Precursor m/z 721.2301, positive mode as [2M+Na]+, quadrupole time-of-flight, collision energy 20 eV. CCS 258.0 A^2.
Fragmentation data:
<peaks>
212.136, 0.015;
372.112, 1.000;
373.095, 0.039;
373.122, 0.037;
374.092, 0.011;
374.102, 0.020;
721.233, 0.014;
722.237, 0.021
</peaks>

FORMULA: C15H19N5O3S
